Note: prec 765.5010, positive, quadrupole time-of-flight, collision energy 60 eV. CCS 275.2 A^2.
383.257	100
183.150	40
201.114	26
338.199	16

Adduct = [2M+H]+
Formula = C21H30N6O
Smiles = CN(C)CC1(CNC(=O)N2CCn3c(nnc3-c3ccccc3)C2)CCCC1
